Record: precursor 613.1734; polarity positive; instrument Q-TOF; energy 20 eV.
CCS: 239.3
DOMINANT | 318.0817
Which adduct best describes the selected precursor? [2M+Na]+. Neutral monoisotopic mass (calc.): 295.0925. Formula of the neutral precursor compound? C12H17N5S2. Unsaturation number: 7.
